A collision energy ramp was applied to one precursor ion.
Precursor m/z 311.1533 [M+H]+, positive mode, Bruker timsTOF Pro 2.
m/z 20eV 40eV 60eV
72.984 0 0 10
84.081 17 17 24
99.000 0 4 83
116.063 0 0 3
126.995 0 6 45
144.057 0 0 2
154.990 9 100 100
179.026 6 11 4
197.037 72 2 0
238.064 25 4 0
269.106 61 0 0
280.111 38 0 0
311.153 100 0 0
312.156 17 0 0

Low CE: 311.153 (C16H24ClN2O2+) most intense. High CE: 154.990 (C7H4ClO2+) most intense.
{"formula": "C16H23ClN2O2", "smiles": "CNC1CCCN(C(=O)c2cc(Cl)ccc2OC(C)C)C1"}
